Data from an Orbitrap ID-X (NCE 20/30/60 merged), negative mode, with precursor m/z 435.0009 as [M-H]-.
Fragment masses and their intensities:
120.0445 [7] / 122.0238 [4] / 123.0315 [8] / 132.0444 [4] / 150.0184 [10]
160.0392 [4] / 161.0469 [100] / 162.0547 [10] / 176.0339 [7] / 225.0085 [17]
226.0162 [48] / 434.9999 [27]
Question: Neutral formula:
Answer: C18H17BrN2O4S
Question: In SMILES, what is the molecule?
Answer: Cc1cc2c(cc1S(=O)(=O)N1CCCc3cc(Br)ccc31)NC(=O)CO2
